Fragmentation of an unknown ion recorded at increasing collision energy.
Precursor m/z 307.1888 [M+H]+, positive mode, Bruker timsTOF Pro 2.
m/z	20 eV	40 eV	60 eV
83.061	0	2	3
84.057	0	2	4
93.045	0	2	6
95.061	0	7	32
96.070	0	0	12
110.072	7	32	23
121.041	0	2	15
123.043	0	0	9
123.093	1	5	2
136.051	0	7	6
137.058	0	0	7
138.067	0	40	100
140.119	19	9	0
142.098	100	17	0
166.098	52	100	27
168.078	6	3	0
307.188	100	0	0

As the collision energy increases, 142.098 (C6H12N3O+) gives way to 138.067 (C6H8N3O+) as the dominant ion.
{"fragments": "166.098 C8H12N3O+, 142.098 C6H12N3O+, 140.119 C7H14N3+, 138.067 C6H8N3O+, 121.041 C6H5N2O+, 110.072 C5H8N3+, 96.070 C5H8N2+, 95.061 C5H7N2+", "formula": "C14H22N6O2", "smiles": "CCn1nc(C)c(NC(=O)Nc2ccn(CCOC)n2)c1C"}
